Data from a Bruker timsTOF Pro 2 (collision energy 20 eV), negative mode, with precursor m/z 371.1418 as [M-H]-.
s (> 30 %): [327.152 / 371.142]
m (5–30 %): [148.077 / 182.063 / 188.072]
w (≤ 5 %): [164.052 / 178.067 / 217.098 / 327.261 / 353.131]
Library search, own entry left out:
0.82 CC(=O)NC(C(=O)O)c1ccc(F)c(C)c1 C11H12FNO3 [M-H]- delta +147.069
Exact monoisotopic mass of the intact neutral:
372.1485
Predicted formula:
C20H21FN2O4
Name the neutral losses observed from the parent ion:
CO2 (carbon dioxide) to 327.152
Putative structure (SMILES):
Cc1ccc(C(=O)NCC(=O)N(CC(=O)O)Cc2ccc(F)cc2)cc1C
